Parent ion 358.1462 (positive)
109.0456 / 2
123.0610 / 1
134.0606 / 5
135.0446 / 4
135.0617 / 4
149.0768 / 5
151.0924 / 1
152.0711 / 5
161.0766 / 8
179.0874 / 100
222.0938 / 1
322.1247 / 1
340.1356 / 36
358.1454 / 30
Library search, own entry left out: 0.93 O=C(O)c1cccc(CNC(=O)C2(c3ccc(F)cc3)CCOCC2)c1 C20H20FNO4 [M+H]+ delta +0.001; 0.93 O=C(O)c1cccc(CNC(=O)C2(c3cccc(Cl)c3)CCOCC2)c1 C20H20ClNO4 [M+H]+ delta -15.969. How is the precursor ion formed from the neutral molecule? [M+H]+. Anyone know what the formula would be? C20H20FNO4. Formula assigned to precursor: C20H21FNO4+. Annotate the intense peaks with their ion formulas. 340.1356 C20H19FNO3+; 179.0874 C11H12FO+; 161.0766 C11H10F+. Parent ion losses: H2O (water) to 340.1356. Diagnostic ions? 109.0456 = fluorobenzyl. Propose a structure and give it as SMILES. O=C(O)c1cccc(CNC(=O)C2(c3cccc(F)c3)CCOCC2)c1. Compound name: 3-({[4-(3-fluorophenyl)oxan-4-yl]formamido}methyl)benzoic acid. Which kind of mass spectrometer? Bruker timsTOF Pro 2. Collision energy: 20 eV.
